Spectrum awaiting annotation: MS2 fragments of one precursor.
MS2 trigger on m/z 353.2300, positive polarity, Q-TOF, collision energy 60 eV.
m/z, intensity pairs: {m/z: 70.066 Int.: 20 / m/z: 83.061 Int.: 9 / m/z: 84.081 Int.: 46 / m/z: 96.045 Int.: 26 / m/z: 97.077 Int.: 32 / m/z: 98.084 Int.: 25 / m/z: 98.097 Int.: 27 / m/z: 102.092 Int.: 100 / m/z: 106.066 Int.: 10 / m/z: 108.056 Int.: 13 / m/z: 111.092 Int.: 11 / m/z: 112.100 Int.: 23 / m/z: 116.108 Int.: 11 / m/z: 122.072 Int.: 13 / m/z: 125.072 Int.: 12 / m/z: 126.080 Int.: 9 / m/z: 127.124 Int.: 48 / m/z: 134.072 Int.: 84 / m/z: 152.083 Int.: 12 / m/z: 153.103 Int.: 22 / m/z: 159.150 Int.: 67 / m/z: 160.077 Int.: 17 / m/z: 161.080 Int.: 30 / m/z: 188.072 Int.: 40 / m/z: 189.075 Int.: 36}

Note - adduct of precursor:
[M+H]+
Neutral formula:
C16H28N6O3
Canonical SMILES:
COCCN1CCN(C(=O)NCc2nnc(C3CCCO3)[nH]2)CC1C
